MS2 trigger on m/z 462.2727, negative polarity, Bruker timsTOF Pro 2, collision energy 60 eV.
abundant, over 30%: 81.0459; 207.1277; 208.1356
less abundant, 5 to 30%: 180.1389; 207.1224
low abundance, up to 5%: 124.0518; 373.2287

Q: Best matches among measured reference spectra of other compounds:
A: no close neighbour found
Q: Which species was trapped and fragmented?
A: [M+HCOO]-
Q: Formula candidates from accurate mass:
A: C22H35N5O3 (+1.2 ppm), C20H40N3O4P (-2.7 ppm), C18H39F3N3O2P (+3.1 ppm), C20H34F3N5O (+7.1 ppm); 30 CHNOPSFCl formulas within 10 ppm
Q: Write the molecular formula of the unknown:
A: C22H35N5O3
Q: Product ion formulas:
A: 208.1356 C12H18NO2-; 180.1389 C11H18NO-; 81.0459 C4H5N2-
Q: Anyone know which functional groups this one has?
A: amide; piperidine; pyrazole
Q: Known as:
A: N-{1-[2-(cyclohexylformamido)-3-methylbutanoyl]piperidin-4-yl}-1-methyl-1H-pyrazole-4-carboxamide
Q: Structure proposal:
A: CC(C)C(NC(=O)C1CCCCC1)C(=O)N1CCC(NC(=O)c2cnn(C)c2)CC1
